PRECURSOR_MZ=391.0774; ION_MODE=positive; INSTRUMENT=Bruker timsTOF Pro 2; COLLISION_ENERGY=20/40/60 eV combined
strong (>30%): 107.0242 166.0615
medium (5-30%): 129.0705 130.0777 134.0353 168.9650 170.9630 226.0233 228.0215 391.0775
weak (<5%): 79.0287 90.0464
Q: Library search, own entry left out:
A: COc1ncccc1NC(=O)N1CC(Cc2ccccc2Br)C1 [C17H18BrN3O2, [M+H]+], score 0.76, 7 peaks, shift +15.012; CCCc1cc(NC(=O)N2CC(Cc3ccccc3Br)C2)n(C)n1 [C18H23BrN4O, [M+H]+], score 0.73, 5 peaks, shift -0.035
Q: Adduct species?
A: [M+H]+
Q: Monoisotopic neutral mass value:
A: 390.0691
Q: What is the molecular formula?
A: C17H19BrN4O2
Q: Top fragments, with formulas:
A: 226.0233 C10H13BrN+, 168.9650 C7H6Br+, 166.0615 C7H8N3O2+, 134.0353 C6H4N3O+, 107.0242 C5H3N2O+
Q: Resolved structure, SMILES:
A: COCc1cc(NC(=O)N2CC(Cc3ccccc3Br)C2)ncn1
